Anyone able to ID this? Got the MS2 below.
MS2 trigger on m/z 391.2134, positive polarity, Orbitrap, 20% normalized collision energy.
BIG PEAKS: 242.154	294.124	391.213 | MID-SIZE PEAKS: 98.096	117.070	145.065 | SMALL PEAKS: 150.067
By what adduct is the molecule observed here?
[M+H]+
Calculate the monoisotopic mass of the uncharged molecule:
390.2056
Write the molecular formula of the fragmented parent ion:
C23H27N4O2+
Fragment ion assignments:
294.124 C17H16N3O2+; 242.154 C16H20NO+; 145.065 C10H9O+
Which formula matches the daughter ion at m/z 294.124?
C17H16N3O2+
Proposed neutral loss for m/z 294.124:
C6H11N
State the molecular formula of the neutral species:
C23H26N4O2
How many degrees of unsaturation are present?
13
Moieties:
amide, benzene ring, piperidine, imidazole
SMILES:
Cc1cn2nc(OCC3CCN(C(=O)C4(c5ccccc5)CC4)CC3)ccc2n1
